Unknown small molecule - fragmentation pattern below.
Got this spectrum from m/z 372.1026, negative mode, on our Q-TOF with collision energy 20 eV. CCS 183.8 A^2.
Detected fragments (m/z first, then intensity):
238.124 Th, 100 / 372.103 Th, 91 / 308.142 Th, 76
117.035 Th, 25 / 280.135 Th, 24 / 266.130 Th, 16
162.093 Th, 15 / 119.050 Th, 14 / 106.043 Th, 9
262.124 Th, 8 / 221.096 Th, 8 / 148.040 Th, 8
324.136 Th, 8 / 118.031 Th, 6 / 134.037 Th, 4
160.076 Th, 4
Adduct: [M-H]-
Precursor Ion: C18H18N3O4S-
Fragments: 162.093 C10H12NO-, 160.076 C10H10NO-, 119.050 C8H7O-, 118.031 C7H4NO-, 117.035 C8H5O-
Formula: C18H19N3O4S
Rdbe: 11
Groups: amide; sulfonamide; benzene ring
Smiles: C(C)(NS(=O)(=O)Cc1noc2ccccc12)c1cccc(NC(C)=O)c1
Name: N-(3-{1-[(1,2-benzoxazol-3-yl)methanesulfonamido]ethyl}phenyl)acetamide
